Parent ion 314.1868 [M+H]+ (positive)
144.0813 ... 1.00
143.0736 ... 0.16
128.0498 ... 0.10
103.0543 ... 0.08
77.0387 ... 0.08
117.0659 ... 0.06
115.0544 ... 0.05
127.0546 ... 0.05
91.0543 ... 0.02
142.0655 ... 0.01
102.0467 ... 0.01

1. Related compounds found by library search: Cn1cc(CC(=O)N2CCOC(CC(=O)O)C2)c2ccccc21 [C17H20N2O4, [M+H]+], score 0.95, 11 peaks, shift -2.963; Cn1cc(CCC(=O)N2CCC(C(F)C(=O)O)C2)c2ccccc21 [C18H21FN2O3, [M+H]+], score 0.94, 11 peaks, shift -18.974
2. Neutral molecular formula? C18H23N3O2
3. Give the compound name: 1-methyl-4-[3-(1-methyl-1H-indol-3-yl)propanoyl]-1,4-diazepan-2-one
4. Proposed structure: O=C(CCc1cn(C)c2ccccc12)N1CCCN(C)C(=O)C1
5. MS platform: Bruker timsTOF Pro 2
6. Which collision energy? 60 eV
7. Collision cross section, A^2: 163.5
